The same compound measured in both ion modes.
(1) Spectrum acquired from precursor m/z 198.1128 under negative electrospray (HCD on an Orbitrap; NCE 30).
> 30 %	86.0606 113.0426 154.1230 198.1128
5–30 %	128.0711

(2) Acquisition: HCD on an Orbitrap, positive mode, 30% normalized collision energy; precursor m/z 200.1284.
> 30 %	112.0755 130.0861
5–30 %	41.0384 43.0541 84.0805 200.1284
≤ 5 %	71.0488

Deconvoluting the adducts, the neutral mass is 199.1201 from 198.1128 as [M-H]-, 199.1211 from 200.1284 as [M+H]+.
Formula	C10H17NO3
Fragments	from the [M-H]- precursor, 154.1230 C9H16NO-; 128.0711 C6H10NO2-; 86.0606 C4H8NO-
Smiles	CC(C)C(=O)N1CCC(C(=O)O)CC1
